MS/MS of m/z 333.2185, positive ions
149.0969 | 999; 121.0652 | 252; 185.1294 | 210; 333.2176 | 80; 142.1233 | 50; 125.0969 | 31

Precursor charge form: [M+H]+
MolecularFormula: C19H28N2O3
Annotate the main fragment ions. 185.1294 C9H17N2O2+, 149.0969 C10H13O+, 142.1233 C8H16NO+, 125.0969 C8H13O+, 121.0652 C8H9O+
Report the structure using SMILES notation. CCC(NC(=O)NC1C2CCOC2C1(C)C)c1ccccc1OC
MS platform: Bruker timsTOF Pro 2
Collision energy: 20 eV
Collision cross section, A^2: 181.3
